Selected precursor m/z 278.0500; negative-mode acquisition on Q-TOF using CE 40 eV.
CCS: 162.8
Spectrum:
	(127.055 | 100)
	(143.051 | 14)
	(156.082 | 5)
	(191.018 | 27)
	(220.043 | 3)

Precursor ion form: [M-H]-. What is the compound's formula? C13H13NO4S. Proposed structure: CN(CC(=O)O)S(=O)(=O)c1ccc2ccccc2c1.
